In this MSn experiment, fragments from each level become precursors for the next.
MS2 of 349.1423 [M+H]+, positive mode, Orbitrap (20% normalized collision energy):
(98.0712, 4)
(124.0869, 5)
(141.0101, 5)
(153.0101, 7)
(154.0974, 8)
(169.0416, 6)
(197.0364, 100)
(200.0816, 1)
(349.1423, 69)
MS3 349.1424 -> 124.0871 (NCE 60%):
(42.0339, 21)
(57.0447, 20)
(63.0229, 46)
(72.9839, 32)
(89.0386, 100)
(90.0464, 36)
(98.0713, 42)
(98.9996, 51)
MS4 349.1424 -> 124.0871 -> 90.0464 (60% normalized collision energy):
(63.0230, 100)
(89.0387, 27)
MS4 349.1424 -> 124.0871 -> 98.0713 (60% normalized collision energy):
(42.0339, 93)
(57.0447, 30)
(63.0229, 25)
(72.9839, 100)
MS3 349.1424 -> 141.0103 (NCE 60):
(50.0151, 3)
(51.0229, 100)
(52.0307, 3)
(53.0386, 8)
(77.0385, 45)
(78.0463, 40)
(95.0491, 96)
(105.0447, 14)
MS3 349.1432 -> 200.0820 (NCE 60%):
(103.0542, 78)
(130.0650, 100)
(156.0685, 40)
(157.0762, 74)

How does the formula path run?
C17H22ClN4O2+ -(C11H12ClNO2)-> C6H10N3+ -(C2H2)-> C4H8N3+
C17H22ClN4O2+ -(C10H16N4O)-> C7H6ClO+
Question: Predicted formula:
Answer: C17H21ClN4O2
Question: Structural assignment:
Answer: C(C)COc1ccc(Cl)cc1C(=O)N1CC(n2nc(C)nc2C)C1
Question: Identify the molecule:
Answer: 1-[1-(5-chloro-2-propoxybenzoyl)azetidin-3-yl]-3,5-dimethyl-1H-1,2,4-triazole
